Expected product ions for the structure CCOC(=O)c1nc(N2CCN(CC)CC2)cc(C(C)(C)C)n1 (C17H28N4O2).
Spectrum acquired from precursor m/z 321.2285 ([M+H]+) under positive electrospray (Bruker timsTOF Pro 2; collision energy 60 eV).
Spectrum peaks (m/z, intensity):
84.0818 36 / 111.0924 36 / 121.0768 35 / 135.0864 51
136.0945 37 / 148.0880 99 / 149.1039 56 / 150.1065 37
160.0878 59 / 161.0961 39 / 162.1030 100 / 163.1106 97
174.1032 58 / 178.1342 77 / 217.1453 40 / 233.1769 52
